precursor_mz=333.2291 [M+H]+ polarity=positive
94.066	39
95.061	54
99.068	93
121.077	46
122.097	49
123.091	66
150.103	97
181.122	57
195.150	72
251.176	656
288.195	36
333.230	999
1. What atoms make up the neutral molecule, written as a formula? C18H28N4O2
2. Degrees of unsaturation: 7
3. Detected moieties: tertiary amine, nitrile, morpholine, pyrazole
4. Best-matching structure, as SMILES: Cn1cc(C2(C)CN(CCCC3(C#N)CCOCC3)CCO2)cn1
5. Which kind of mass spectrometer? Bruker timsTOF Pro 2
6. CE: 20/40/60 eV combined
7. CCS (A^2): 175.5
